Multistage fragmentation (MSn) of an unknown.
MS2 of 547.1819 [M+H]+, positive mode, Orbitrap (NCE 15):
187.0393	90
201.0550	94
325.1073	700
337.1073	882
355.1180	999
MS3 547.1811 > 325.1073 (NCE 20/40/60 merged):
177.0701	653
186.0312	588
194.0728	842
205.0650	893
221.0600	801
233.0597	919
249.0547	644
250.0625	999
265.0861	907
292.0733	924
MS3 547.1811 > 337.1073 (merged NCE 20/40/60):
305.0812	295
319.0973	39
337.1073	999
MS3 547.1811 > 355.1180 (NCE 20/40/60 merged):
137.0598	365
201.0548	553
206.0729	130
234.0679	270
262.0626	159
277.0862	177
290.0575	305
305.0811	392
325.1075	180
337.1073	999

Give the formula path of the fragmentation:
C27H31O12+ -(C8H14O7)-> C19H17O5+
C27H31O12+ -(C7H14O7)-> C20H17O5+
C27H31O12+ -(C7H12O6)-> C20H19O6+
Q: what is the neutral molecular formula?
C27H30O12
Write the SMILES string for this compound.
COc1cc(C2Oc3c(OC)cc(C=CC(=O)OC4CC(O)(C(=O)O)CC(O)C4O)cc3C2CO)ccc1O
